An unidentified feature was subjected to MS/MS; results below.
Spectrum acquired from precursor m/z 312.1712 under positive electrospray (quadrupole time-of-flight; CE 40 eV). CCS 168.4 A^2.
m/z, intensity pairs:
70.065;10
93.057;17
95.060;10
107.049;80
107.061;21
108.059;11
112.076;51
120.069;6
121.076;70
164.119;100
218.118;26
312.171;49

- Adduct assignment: [M+H]+
- How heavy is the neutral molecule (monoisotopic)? 311.1634
- Which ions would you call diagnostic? 107.049 = hydroxybenzyl
- Molecular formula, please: C18H21N3O2
- Groups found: amide, phenol, aniline nitrogen, benzene ring, pyridine, piperazine
- Annotated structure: O=C(CCc1ccc(O)cc1)N1CCN(c2ccncc2)CC1
